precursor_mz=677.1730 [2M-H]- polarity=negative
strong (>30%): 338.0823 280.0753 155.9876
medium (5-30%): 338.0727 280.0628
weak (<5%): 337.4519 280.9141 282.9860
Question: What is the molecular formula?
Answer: C14H17N3O5S
Question: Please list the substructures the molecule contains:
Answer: carboxylic acid, sulfonamide, benzene ring, pyrazole
Question: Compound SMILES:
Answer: CCN(c1cnn(C)c1)S(=O)(=O)c1ccc(OCC(=O)O)cc1
Question: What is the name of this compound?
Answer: 2-{4-[ethyl(1-methyl-1H-pyrazol-4-yl)sulfamoyl]phenoxy}acetic acid
Question: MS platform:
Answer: Bruker timsTOF Pro 2
Question: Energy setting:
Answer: 20/40/60 eV combined
Question: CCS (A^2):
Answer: 245.5
